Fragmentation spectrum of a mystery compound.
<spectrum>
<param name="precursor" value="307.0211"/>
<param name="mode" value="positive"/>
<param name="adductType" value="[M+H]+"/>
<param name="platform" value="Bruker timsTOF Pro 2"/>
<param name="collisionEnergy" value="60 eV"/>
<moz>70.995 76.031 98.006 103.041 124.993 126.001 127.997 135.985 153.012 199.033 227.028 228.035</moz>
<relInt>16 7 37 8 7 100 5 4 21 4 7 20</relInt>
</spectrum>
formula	C13H10N2O3S2
smiles	CS(=O)(=O)c1ccc(Oc2ncnc3ccsc23)cc1
